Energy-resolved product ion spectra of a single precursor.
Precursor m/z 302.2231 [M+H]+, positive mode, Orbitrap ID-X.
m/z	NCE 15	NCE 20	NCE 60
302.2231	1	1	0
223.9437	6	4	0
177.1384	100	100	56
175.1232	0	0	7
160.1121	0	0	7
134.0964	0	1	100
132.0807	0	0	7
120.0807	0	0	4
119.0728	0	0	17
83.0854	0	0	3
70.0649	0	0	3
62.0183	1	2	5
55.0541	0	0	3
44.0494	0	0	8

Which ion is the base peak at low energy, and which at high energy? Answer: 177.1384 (C11H17N2+) and 134.0964 (C9H12N+), respectively.
fragments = 177.1384 C11H17N2+, 134.0964 C9H12N+, 119.0728 C8H9N+
formula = C18H27N3O
smiles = Cc1cccc(N2CCN(C(=O)NC3CCCCC3)CC2)c1
